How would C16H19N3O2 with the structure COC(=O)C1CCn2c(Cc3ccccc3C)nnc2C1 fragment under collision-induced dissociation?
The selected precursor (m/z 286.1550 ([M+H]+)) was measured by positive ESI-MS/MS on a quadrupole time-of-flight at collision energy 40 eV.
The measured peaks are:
# s > 30 %
286.155 [C16H20N3O2+] 226.135 [C14H16N3+] 134.072 [C7H8N3+]
# m 5–30 %
194.093 [C9H12N3O2+] 105.070 [C8H9+]
# w ≤ 5 %
162.067 [C8H8N3O+] 106.065 77.039 [C6H5+]
